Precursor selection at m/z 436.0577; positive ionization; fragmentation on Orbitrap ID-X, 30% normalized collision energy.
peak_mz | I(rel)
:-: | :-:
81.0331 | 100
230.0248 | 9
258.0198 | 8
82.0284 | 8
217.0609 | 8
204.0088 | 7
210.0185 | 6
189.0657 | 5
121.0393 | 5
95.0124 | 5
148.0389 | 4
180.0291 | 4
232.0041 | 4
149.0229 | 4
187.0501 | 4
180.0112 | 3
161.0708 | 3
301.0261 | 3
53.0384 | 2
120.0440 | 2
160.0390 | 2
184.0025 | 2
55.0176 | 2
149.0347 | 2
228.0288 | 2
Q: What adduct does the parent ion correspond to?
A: [M+H]+
Q: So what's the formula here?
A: C19H12F3N3O4S
Q: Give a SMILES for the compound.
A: O=C(c1cc(-c2ccco2)on1)N1CC(Oc2nc3c(C(F)(F)F)cccc3s2)C1
